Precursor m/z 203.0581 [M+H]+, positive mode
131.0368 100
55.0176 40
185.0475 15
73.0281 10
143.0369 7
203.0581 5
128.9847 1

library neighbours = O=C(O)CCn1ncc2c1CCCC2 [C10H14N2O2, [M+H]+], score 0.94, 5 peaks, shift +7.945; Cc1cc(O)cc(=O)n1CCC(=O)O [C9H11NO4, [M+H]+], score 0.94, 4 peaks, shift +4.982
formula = C8H11ClN2O2
fragments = 185.0475 C8H10ClN2O+; 143.0369 C6H8ClN2+; 131.0368 C5H8ClN2+; 73.0281 C3H5O2+; 55.0176 C3H3O+
smiles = c1(Cl)c(C)nn(CCC(=O)O)c1C
instrument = Orbitrap ID-X
collision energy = 30% (normalized)
